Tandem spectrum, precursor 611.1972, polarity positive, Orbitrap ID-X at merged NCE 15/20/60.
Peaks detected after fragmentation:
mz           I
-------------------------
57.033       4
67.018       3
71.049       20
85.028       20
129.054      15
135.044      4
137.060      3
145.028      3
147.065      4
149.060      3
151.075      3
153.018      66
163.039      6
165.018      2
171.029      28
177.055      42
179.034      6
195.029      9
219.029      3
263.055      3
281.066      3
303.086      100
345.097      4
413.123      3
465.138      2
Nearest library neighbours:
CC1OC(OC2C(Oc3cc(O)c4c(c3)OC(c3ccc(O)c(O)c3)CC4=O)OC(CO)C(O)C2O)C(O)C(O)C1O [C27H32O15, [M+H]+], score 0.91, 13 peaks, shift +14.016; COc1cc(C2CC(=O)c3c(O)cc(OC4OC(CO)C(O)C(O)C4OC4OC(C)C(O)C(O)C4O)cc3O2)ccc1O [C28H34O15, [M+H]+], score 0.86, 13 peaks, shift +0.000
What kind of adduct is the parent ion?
[M+H]+
Formula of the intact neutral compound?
C28H34O15
Chemical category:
Flavonoids / Flavonoid glycosides
Predicted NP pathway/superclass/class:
Shikimates and Phenylpropanoids; Flavonoids
Give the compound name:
Neohesperidin
Structural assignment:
COc1ccc(C2CC(=O)c3c(O)cc(OC4OC(CO)C(O)C(O)C4OC4OC(C)C(O)C(O)C4O)cc3O2)cc1O
Best-documented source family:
Rutaceae
